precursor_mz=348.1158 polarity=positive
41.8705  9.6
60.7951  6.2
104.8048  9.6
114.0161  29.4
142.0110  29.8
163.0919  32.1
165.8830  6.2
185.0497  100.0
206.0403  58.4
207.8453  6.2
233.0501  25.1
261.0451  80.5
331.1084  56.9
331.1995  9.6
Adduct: [M+H]+
Candidate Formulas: C17H15F2N3O3 (+1.1 ppm), C10H22ClN3O8 (-2.9 ppm), C14H22ClF4NS (-3.6 ppm), C10H20F3N5OS2 (+6.9 ppm), C19H22ClNOS (-7.3 ppm); 81 CHNOPSFCl formulas within 10 ppm
Formula: C17H15F2N3O3
Precursor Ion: C17H16F2N3O3+
Fragments: 185.0497 C11H6FN2+; 142.0110 C6H2F2NO+; 114.0161 C5H2F2N+
Smiles: O=C(Nc1cccc(C(=O)N2CCOCC2)c1)c1ncc(F)cc1F
Name: 3,5-difluoro-N-[3-(morpholine-4-carbonyl)phenyl]pyridine-2-carboxamide
Instrument: Bruker timsTOF Pro 2
Collision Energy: 40 eV
Ccs: 195.1
